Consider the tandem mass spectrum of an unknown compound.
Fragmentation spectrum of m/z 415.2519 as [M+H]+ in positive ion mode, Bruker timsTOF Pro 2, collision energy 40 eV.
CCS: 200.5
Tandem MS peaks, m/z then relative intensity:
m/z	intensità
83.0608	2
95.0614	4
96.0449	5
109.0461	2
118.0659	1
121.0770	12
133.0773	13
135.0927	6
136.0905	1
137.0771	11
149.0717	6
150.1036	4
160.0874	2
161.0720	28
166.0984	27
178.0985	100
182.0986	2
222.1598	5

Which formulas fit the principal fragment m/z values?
222.1598 C12H20N3O+, 137.0771 C9H10F+, 96.0449 C5H6NO+
Which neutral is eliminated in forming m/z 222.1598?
C11H12FNO
Give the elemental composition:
C23H31FN4O2
Compute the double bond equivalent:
10
Can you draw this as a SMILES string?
Cn1cc(C2C(CNC(=O)C(C)(C)c3cccc(F)c3)CC(=O)N2C(C)(C)C)cn1
